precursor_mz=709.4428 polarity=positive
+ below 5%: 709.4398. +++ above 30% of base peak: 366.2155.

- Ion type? [2M+Na]+
- What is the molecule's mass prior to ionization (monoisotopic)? 343.2260
- Formula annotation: C20H29N3O2
- Best-matching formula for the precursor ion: C40H58N6NaO4+
- Annotated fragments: 366.2155 C20H29N3NaO2+
- Which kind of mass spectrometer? Bruker timsTOF Pro 2
- CE: 20/40/60 eV combined
- CCS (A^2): 270.8
